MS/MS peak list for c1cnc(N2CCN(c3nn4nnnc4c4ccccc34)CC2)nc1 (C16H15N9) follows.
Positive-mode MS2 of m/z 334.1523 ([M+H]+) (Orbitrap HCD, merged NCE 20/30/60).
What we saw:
80.049 / 7,
95.060 / 8,
96.044 / 6,
96.055 / 10,
97.039 / 24,
106.040 / 6,
108.055 / 8,
120.055 / 27,
121.063 / 7,
122.071 / 50,
130.065 / 8,
133.063 / 10,
134.071 / 6,
148.087 / 100,
149.082 / 18,
157.076 / 10,
162.090 / 8,
163.098 / 13,
278.140 / 6,
334.152 / 15
